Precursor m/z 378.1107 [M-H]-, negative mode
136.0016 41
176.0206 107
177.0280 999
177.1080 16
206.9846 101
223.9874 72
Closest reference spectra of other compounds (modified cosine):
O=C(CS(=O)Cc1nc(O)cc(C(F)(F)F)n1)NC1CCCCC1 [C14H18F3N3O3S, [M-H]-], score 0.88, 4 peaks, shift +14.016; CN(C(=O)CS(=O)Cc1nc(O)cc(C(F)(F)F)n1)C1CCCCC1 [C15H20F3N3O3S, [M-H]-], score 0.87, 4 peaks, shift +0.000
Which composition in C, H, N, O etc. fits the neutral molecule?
C15H20F3N3O3S
Which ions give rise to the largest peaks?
223.9874 C6H3F3N2O2S-, 206.9846 C6H2F3N2OS-, 177.0280 C6H4F3N2O-
What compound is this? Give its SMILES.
CC(C(=O)NC1CCCCC1)S(=O)Cc1nc(O)cc(C(F)(F)F)n1
Which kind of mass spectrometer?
Bruker timsTOF Pro 2
CE:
40 eV
CCS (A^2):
182.9
